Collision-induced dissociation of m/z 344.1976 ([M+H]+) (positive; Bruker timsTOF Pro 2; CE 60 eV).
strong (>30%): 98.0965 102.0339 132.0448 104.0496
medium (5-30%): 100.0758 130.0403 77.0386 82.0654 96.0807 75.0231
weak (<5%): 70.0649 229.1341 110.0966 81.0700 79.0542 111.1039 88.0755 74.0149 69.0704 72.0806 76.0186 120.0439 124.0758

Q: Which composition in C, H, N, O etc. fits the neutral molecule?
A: C19H25N3O3
Q: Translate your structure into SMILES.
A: N#Cc1cccc(OCC(=O)N2CCC(CN3CCOCC3)CC2)c1
